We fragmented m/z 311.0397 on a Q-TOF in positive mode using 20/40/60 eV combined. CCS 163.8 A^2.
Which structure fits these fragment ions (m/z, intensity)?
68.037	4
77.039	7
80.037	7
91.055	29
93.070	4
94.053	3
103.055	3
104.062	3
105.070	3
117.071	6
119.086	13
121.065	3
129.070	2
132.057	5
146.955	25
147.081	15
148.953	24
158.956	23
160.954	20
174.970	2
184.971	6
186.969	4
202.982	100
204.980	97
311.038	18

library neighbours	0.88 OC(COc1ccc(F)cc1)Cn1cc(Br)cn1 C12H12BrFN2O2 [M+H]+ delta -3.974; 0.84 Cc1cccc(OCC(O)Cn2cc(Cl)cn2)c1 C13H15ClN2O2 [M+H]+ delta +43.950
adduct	[M+H]+
formula	C13H15BrN2O2
smiles	Cc1ccc(OCC(O)Cn2cc(Br)cn2)cc1
name	1-(4-bromo-1H-pyrazol-1-yl)-3-(4-methylphenoxy)propan-2-ol
